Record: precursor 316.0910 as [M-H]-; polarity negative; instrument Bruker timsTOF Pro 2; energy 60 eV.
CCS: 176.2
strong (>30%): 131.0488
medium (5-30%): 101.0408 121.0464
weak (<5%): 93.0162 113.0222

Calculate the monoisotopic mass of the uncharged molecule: 317.0976. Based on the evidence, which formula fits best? C16H13F2N3O2. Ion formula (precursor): C16H12F2N3O2-. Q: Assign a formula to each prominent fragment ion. 121.0464 C8H6F-. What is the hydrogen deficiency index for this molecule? 11. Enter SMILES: O=C(O)c1n[nH]c2ccc(NCc3ccc(C(F)F)cc3)cc12. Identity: 5-({[4-(difluoromethyl)phenyl]methyl}amino)-1H-indazole-3-carboxylic acid.
